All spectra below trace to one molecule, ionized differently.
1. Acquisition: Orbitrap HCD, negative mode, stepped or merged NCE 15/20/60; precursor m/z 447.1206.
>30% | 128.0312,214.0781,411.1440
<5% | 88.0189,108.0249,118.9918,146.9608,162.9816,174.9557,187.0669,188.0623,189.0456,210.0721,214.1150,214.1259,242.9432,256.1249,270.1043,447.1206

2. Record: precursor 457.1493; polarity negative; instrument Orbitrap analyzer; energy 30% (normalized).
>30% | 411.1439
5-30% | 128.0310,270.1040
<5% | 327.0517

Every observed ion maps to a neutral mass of 412.1512 from 447.1206 as [M+Cl]-, 412.1511 from 457.1493 as [M+HCOO]-.
Q: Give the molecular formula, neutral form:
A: C22H19F3N4O
Q: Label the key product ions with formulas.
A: from the [M+HCOO]- precursor, 411.1439 C22H18F3N4O-
Q: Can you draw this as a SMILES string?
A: O=C(Nc1cc(F)cc(F)c1)C1CCCN(c2ccnc(-c3ccc(F)cc3)n2)C1
